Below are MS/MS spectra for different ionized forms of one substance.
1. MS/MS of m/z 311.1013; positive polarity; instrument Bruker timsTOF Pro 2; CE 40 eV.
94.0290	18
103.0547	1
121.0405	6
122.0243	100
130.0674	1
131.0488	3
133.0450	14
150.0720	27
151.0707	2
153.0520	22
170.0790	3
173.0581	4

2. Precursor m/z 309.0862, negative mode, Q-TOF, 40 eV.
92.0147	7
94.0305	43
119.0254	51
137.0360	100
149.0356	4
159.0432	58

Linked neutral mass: 310.0940 from 311.1013 as [M+H]+; 310.0935 from 309.0862 as [M-H]-
What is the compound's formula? C15H13F3N2O2. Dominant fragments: from the [M-H]- precursor, 159.0432 C8H6F3-; 149.0356 C7H5N2O2-; 137.0360 C6H5N2O2-; 119.0254 C6H3N2O-; 92.0147 C5H2NO-. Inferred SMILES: O=C(NCCc1ccccc1C(F)(F)F)c1cccnc1O.
